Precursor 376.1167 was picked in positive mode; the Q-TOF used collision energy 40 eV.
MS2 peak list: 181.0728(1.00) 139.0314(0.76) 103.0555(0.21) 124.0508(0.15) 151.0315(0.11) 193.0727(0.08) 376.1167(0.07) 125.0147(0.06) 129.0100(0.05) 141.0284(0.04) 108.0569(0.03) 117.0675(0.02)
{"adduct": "[M+H]+", "formula": "C17H18ClN5O3", "smiles": "c1(=O)n(C)c(=O)c2c(ncn2CC(=O)NC(C)c2cccc(Cl)c2)n1C", "name": "N-[1-(3-chlorophenyl)ethyl]-2-(1,3-dimethyl-2,6-dioxo-2,3,6,7-tetrahydro-1H-purin-7-yl)acetamide"}
